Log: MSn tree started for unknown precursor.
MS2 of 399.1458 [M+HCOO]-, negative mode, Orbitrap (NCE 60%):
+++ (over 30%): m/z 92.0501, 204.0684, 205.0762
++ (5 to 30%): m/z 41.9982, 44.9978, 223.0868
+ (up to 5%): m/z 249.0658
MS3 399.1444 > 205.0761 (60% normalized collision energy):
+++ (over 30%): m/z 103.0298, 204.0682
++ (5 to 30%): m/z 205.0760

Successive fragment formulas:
C23H19N4O3- -(C9H10N2O3)-> C14H9N2-
{"formula": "C22H18N4O", "smiles": "O=C(NCCc1ccncc1)c1cc(-c2ccncc2)nc2ccccc12", "name": "2-(pyridin-4-yl)-N-[2-(pyridin-4-yl)ethyl]quinoline-4-carboxamide"}
